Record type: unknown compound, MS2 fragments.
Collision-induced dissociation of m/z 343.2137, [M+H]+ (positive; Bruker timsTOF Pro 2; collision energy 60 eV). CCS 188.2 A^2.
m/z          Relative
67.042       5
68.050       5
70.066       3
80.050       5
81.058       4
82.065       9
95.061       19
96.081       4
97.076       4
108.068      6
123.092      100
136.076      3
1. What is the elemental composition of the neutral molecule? C19H26N4O2
2. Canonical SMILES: CCc1nn(C)cc1CN1CCCC1C(=O)Nc1ccc(OC)cc1
3. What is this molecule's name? 1-[(3-ethyl-1-methyl-1H-pyrazol-4-yl)methyl]-N-(4-methoxyphenyl)pyrrolidine-2-carboxamide
